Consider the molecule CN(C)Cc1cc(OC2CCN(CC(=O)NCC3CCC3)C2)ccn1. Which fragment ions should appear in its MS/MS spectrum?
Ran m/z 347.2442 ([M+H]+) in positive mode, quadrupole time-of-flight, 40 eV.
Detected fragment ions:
- Major [>30%]: 82.065 [C5H8N+], 195.150 [C11H19N2O+]
- Moderate [5-30%]: 153.103 [C8H13N2O+], 84.081 [C5H10N+]
Ion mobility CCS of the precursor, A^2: 184.0
